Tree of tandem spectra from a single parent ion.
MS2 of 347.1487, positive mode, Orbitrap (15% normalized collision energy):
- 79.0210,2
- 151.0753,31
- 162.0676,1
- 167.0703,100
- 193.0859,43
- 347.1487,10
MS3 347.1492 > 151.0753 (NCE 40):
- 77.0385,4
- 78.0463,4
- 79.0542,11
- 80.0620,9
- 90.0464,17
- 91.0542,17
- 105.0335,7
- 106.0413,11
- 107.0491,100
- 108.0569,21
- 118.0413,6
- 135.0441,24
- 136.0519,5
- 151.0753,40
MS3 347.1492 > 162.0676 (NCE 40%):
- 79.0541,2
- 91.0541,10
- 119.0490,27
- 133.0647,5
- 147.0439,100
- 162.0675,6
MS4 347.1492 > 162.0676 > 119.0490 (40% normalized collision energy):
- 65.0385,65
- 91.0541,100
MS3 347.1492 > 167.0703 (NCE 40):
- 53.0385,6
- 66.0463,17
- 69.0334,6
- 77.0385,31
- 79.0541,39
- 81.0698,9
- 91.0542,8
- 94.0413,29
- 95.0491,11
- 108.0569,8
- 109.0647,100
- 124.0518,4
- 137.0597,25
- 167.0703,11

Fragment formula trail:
C19H23O6+ -(C10H12O4)-> C9H11O2+
C19H23O6+ -(C9H13O4)-> C10H10O2+ -(C2H3O)-> C8H7O+
C19H23O6+ -(C10H12O3)-> C9H11O3+
Q: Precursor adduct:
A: [M+H]+
Q: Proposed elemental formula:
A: C19H22O6
Q: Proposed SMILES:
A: COc1cc(OC)c2c(c1)OC(c1ccc(OC)c(OC)c1)C(O)C2
Q: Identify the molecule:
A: Catechin tetramethylether
